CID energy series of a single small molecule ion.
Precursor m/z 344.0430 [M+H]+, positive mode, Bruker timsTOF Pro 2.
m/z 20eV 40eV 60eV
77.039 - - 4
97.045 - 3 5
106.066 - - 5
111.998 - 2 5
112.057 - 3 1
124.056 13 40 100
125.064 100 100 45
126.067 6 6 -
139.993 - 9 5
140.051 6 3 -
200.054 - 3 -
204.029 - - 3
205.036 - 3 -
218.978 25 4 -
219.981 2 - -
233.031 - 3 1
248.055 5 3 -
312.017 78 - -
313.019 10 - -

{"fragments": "312.017 C13H11FNO3S2+, 218.978 C7H7O4S2+, 124.056 C7H7FN+", "formula": "C14H14FNO4S2", "smiles": "COC(=O)c1scc(C)c1S(=O)(=O)Nc1ccc(C)cc1F"}
